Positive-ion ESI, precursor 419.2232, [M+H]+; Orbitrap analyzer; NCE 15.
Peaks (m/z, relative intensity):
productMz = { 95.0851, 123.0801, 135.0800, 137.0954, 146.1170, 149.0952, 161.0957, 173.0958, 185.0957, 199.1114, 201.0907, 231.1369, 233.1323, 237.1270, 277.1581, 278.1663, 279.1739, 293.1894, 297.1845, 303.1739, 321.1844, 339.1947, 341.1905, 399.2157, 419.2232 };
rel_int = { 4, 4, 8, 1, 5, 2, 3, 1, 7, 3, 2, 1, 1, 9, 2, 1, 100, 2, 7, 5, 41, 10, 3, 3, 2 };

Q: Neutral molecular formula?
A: C24H31FO5
Q: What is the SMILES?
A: CC(=O)OC1(C(C)=O)CCC2C3CC(C)C4=CC(=O)C=CC4(C)C3(F)C(O)CC21C
Q: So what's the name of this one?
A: Fluorometholone acetate
